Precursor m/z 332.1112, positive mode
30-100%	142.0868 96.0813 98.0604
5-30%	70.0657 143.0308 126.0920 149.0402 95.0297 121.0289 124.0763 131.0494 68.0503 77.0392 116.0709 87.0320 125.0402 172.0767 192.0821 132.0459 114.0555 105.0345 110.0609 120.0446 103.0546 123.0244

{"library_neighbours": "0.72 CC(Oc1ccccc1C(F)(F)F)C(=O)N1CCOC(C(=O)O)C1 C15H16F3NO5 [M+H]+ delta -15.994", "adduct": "[M+H]+", "neutral_mass": "331.1031", "candidate_formulas": "C15H16F3NO4 (+2.4 ppm), C11H15F2N7OS (+3.7 ppm), C9H19ClFN5O5 (-5.9 ppm), C15H20Cl2FN3 (+6.3 ppm); 65 CHNOPSFCl formulas within 10 ppm", "formula": "C15H16F3NO4", "fragments": "149.0402 C9H6FO+, 143.0308 C7H5F2O+, 142.0868 C7H12NO2+, 126.0920 C7H12NO+, 121.0289 C7H5O2+, 98.0604 C5H8NO+, 96.0813 C6H10N+, 70.0657 C4H8N+", "diagnostic_ions": "70.0657 = pyrrolinium (proline/pyrrolidine immonium)", "smiles": "CC(Oc1ccccc1C(F)(F)F)C(=O)N1CCC(C(=O)O)C1", "instrument": "Bruker timsTOF Pro 2", "collision_energy": "60 eV", "ccs": "167.7"}
